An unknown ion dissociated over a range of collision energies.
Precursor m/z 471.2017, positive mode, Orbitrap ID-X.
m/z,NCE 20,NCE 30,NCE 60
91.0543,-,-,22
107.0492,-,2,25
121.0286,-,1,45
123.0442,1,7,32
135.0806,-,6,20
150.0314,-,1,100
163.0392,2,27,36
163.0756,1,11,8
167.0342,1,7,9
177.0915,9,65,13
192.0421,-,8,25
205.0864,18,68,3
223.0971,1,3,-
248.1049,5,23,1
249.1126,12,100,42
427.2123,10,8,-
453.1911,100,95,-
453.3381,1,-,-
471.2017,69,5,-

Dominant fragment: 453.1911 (C26H29O7+) at low energy, 150.0314 (C8H6O3+) at high energy.
In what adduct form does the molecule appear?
[M+H]+
Candidate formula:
C26H30O8
Class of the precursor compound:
Phenylpropanoids and polyketides / Isocoumarins and derivatives
Structure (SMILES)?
CCCCCc1cc2cc(O)cc(Oc3c(O)cc(O)c(C(=O)O)c3CCCCC)c2c(=O)o1
